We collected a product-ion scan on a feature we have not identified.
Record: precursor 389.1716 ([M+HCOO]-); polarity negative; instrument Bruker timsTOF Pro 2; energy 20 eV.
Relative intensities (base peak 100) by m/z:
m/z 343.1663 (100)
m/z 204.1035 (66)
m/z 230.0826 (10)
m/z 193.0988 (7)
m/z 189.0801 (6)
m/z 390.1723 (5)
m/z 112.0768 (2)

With [M+HCOO]- as the ion type, we get M = 389.1716 - 44.9982 = 344.1734.
There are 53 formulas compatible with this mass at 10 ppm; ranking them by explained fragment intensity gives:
C9H22F2N8O4 +0.6 ppm, 97%
C19H24N2O4 -0.6 ppm, 97%
C20H20N6 -4.5 ppm, 97%
C15H20N8O2 +7.2 ppm, 97%
While C19H24N2O4 and C20H20N6 explain an equal share of the peaks, the assignment goes to C19H24N2O4 (-0.6 ppm, RDBE 9).
Fragment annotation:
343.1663 C19H23N2O4-, loss of formic acid from the adduct (CH2O2)
230.0826 C13H12NO3-, loss of C7H13NO3
204.1035 C12H14NO2-, loss of C8H11NO4
189.0801 C11H11NO2-, loss of C9H14NO4
Best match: COc1ccc2oc(C(C)NC(=O)NC3C=CC(CO)C3)c(C)c2c1 [C19H24N2O4]
